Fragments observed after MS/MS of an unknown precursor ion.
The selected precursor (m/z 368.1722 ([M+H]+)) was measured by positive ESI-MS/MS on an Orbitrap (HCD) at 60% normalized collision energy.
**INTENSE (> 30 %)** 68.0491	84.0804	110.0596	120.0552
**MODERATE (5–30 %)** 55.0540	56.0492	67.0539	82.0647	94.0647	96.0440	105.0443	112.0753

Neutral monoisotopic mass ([M+H]+): 368.1722 - 1.0073 = 367.1649 Da
Formula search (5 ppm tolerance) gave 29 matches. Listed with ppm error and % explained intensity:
C19H21N5O3 +1.3 ppm, 100%
C16H22FN5O4 -1.8 ppm, 100%
C17H26N3O4P -3.2 ppm, 100%
C14H22ClN9O +3.6 ppm, 100%
C18H26ClN3O3 -3.7 ppm, 100%
Equal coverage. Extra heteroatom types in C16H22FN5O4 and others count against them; C19H21N5O3 stands (+1.3 ppm, RDBE 12).
Fragment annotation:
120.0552 C6H6N3+, loss of C13H16N2O3
112.0753 C6H10NO+, loss of C13H12N4O2
110.0596 C6H8NO+, loss of C13H14N4O2
96.0440 C5H6NO+, loss of C14H16N4O2
84.0804 C5H10N+, loss of C14H12N4O3; tetrahydropyridinium (piperidine type)
82.0647 C5H8N+, loss of C14H14N4O3
68.0491 C4H6N+, loss of C15H16N4O3
67.0539 C5H7+, loss of C14H15N5O3
56.0492 C3H6N+, loss of C16H16N4O3
Q: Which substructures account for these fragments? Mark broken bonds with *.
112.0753 *Cc1c(C)noc1C
110.0596 *Cc1c(C)noc1C
96.0440 *c1c(C)noc1C
84.0804 *C1CCN(*)CC1
Note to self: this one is Cc1noc(C)c1CC(=O)N1CCC(c2nc(-c3ccccn3)no2)CC1, C19H21N5O3.
